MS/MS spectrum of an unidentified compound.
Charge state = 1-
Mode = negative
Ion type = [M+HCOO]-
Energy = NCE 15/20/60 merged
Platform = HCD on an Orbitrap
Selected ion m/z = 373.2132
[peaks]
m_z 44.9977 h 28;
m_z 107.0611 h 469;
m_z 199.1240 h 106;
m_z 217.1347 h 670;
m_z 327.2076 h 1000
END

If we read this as [M+HCOO]-, the neutral should be 373.2132 - 44.9982 = 328.2150 Da.
11 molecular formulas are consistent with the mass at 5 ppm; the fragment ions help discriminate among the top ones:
C20H28N2O2 -0.2 ppm, 99%
C11H30FN6O2P -0.6 ppm, 78%
C10H26F2N8O2 +1.0 ppm, 78%
C13H28N8S -2.3 ppm, 94%
C20H28N2O2 is favoured by the fragmentation data (-0.2 ppm; RDBE 8).
Main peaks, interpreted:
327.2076 C20H27N2O2-, loss of formic acid from the adduct (CH2O2)
217.1347 C13H17N2O-, loss of C8H12O3
199.1240 C13H15N2-, loss of C8H14O4
107.0611 C6H7N2-, loss of C15H22O4
Confirmed: O=C(Nc1ccccc1NC(=O)C1CCCCC1)C1CCCCC1 (C20H28N2O2).
